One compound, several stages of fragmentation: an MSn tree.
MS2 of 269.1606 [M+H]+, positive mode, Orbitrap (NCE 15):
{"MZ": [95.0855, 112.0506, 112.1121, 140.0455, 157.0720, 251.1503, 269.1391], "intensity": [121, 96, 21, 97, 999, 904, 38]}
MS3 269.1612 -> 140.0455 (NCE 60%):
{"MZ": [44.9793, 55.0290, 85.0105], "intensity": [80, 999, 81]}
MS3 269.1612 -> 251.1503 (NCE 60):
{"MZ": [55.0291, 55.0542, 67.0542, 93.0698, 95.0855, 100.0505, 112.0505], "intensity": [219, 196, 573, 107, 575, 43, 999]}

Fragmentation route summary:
C12H21N4O3+ -(C7H15NO)-> C5H6N3O2+
C12H21N4O3+ -(H2O)-> C12H19N4O2+
1. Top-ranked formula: C12H20N4O3
2. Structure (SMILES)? Cn1cnn(CC(=O)NCC2(O)CCCCC2)c1=O
